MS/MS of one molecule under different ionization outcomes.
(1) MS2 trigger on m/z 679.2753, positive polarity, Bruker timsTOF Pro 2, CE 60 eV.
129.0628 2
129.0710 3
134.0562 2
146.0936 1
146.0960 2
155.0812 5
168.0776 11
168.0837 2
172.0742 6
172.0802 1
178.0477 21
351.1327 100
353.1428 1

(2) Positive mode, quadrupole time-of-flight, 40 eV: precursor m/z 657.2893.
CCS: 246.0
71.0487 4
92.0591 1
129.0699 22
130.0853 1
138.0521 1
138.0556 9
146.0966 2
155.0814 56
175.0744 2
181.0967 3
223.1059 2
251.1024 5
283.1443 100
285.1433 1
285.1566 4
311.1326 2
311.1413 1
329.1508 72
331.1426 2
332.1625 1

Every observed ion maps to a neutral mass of 328.1430 from 679.2753 as [2M+Na]+, 328.1410 from 657.2893 as [2M+H]+.
formula: C18H20N2O4
fragments: from the [2M+H]+ precursor, 329.1508 C18H21N2O4+; 283.1443 C17H19N2O2+; 155.0814 C7H11N2O2+; 138.0556 C7H8NO2+; 129.0699 C10H9+
smiles: C(C)(C)c1cc(C(=O)N2C(C(=O)O)CCC2c2ccccc2)no1
name: (5S)-5-phenyl-1-[5-(propan-2-yl)-1,2-oxazole-3-carbonyl]pyrrolidine-2-carboxylic acid
